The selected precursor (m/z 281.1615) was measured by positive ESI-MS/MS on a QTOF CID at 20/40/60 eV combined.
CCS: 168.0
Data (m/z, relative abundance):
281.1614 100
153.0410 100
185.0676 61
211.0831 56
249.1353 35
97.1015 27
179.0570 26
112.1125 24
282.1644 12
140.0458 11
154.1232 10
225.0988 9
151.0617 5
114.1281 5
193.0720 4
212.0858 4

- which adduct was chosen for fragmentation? [M+H]+
- Elemental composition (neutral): C13H20N4O3
- Top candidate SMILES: COC(=O)c1cn(CC(=O)N2C(C)CCCC2C)nn1
